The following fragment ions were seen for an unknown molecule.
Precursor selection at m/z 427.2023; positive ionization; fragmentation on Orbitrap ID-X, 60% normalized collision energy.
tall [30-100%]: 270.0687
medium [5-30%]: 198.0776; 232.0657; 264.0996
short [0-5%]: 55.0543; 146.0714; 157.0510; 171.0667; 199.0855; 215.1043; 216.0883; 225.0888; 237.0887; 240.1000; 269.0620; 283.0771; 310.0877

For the [M+H]+ case the neutral comes to 427.2023 - 1.0073 = 426.1950 Da.
Note: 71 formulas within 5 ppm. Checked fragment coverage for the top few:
C20H26N8OS 0.0 ppm, 100%
C22H29F3N2OS -0.6 ppm, 88%
C18H28FN6O3P +1.3 ppm, 94%
C12H30N10O3S2 +1.5 ppm, 77%
C17H24F2N8O3 +2.5 ppm, 81%
With 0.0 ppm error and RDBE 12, C20H26N8OS fits the fragments better than the alternatives.
Interpretation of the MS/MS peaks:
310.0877 C14H12N7S+, loss of C6H15NO
232.0657 C10H10N5S+, loss of C10H17N3O
215.1043 C10H11N6+, loss of C10H16N2OS
198.0776 C10H8N5+, loss of C10H19N3OS
Annotation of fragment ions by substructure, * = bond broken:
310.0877 *Cc1cc(Nc2nc(C)cn3c(-c4cn[nH]c4)cnc23)sn1
232.0657 *c1cc(Nc2nc(C)cn3c(*)cnc23)sn1
215.1043 *Nc1nc(C)cn2c(-c3cn[nH]c3)cnc12
198.0776 *c1nc(C)cn2c(-c3cn[nH]c3)cnc12
Compound: CCN(Cc1cc(Nc2nc(C)cn3c(-c4cn[nH]c4)cnc23)sn1)C(C)(C)CO; Formula: C20H26N8OS
Class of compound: Organoheterocyclic compounds / Imidazopyrazines
